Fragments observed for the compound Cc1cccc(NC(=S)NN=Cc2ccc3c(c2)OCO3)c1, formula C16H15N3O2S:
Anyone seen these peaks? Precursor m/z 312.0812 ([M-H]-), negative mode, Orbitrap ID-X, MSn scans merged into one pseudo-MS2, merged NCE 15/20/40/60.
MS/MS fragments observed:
high (over 30%) | 118.0298 [C7H4NO-] 134.0484 [C7H6N2O-] 146.0245 [C8H4NO2-] 163.0509 [C8H7N2O2-] 312.0818 [C16H14N3O2S-]
mid (5 to 30%) | 41.0031 41.9983 90.0348 [C6H4N-] 93.0345 [C6H5O-] 93.0457 107.0501 [C7H7O-] 121.0406 [C6H5N2O-] 131.0613 [C8H7N2-] 133.0294 [C8H5O2-] 133.0406 [C7H5N2O-] 145.0405 [C8H5N2O-] 161.0355 [C8H5N2O2-]
low (up to 5%) | 105.0345 [C7H5O-] 109.0295 [C6H5O2-] 120.0216 [C7H4O2-]
